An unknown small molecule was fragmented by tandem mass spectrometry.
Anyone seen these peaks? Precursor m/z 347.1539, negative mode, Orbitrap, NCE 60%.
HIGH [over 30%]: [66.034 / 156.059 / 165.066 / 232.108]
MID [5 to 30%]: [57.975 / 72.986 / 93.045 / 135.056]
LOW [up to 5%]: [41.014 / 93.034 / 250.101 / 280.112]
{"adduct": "[M-H]-", "neutral_mass": "348.1620", "precursor_ion": "C17H23N4O2S-", "fragments": "156.059 C6H10N3S-; 135.056 C7H7N2O-; 66.034 C4H4N-", "formula": "C17H24N4O2S", "rdbe": "8", "groups": "amide", "name": "EiM08-38804", "smiles": "CC(C)Cc1nnc(NC(=O)CC2(n3cccc3)CCOCC2)s1"}
